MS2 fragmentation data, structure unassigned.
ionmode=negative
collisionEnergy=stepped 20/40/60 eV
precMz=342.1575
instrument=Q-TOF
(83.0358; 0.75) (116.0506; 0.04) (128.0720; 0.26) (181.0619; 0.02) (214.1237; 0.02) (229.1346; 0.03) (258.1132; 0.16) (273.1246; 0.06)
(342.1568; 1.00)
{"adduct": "[M-H]-", "neutral_mass": "343.1644", "precursor_ion": "C17H20N5O3-", "fragments": "258.1132 C15H16NO3-, 128.0720 C6H10NO2-, 116.0506 C8H6N-, 83.0358 C2H3N4-", "formula": "C17H21N5O3", "groups": "carboxylic acid, amide, benzene ring, piperidine", "smiles": "c1ccc(CC(C(=O)N2CCCC(C(=O)O)C2)n2nnnc2C)cc1"}
